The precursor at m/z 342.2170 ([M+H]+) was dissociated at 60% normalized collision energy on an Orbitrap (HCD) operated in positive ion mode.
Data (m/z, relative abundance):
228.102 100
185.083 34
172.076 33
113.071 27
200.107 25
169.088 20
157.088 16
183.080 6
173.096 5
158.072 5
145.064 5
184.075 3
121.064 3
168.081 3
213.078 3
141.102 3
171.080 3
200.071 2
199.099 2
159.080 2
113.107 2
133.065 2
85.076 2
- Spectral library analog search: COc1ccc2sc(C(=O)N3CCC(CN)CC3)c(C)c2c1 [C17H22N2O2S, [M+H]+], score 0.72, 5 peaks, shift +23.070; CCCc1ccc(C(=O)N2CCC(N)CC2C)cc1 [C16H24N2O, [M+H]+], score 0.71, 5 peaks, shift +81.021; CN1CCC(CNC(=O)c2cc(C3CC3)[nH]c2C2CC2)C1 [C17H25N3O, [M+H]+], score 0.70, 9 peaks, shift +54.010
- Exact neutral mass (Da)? 341.2103
- State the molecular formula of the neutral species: C20H27N3O2
- What's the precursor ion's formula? C20H28N3O2+
- Formula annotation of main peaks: 228.102 C14H14NO2+, 200.107 C13H14NO+, 185.083 C12H11NO+, 172.076 C11H10NO+, 113.071 C5H9N2O+
- State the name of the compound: 1-[1-ETHYL-4-(4-METHOXYPHENYL)-1H-PYRROLE-2-CARBONYL]-4-METHYL-1,4-DIAZEPANE
- Resolved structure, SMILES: CCn1cc(-c2ccc(OC)cc2)cc1C(=O)N1CCCN(C)CC1
